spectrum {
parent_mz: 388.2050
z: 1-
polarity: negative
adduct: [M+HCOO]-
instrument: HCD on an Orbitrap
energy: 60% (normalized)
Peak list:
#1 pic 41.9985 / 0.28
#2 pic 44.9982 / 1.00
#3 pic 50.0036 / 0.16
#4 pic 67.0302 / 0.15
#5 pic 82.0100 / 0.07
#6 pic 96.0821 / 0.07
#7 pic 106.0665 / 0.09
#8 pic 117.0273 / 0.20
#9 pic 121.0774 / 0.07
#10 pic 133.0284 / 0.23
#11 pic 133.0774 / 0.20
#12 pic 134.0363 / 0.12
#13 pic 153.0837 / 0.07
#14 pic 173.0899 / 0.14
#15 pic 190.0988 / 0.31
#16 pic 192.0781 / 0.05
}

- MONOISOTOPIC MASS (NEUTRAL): 343.2071
- Possible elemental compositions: C22H30ClN (+0.3 ppm), C17H27F2N3O2 (-1.0 ppm), C20H29N3S (-4.1 ppm), C14H28F3N3O3 (-4.3 ppm); 13 CHNOPSFCl formulas within 5 ppm
- Assigned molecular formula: C17H27F2N3O2
- Hallmark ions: 41.9985 = cyanate
- Top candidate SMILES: CC(C)Cn1ncc(C(=O)NCC2(O)CCCCCC2)c1C(F)F
